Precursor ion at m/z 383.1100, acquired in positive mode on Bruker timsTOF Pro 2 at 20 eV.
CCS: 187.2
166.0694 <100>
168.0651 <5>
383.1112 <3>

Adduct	[M+H]+
Neutral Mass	382.1021
Candidate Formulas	C17H22N2O4S2 (+1.6 ppm), C11H20Cl2N8O3 (-2.1 ppm), C20H21F3S2 (-2.5 ppm), C16H18N2O9 (+3.9 ppm), C12H22F3O8P (+6.0 ppm); 166 CHNOPSFCl formulas within 10 ppm
Formula	C17H22N2O4S2
Precursor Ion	C17H23N2O4S2+
Smiles	COc1ccc(S(=O)(=O)NC2(c3nc(C)cs3)CCCC2)cc1OC
